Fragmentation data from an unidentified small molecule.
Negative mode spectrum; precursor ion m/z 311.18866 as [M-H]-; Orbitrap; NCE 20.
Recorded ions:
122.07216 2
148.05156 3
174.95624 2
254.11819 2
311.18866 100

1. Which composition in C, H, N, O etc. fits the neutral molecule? C18H24N4O
2. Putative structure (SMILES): CC(C)CC(NC(=O)C1CCn2ncnc2C1)c1ccccc1
